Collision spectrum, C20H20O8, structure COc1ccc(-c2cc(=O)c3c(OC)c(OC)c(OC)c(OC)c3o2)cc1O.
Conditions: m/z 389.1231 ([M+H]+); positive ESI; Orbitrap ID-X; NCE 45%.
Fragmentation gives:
#peak_mz Abund ion
313.0706 96 C17H13O6+
316.0573 26
331.0808 28 C17H15O7+
341.0651 81 C18H13O7+
344.0521 61
359.0753 1000 C18H15O8+
374.0992 45 C19H18O8+
389.1225 23 C20H21O8+
